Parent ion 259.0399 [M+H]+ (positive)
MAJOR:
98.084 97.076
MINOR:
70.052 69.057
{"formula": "C11H12Cl2N2O", "precursor_ion": "C11H13Cl2N2O+", "fragments": "98.084 C5H10N2+; 97.076 C5H9N2+; 69.057 C4H7N+", "rdbe": "6", "class": "Benzenoids > Benzene and substituted derivatives > Halobenzenes", "smiles": "CC(Oc1c(Cl)cccc1Cl)C1=NCCN1", "name": "Lofexidine", "instrument": "Orbitrap ID-X", "collision_energy": "NCE 60%"}
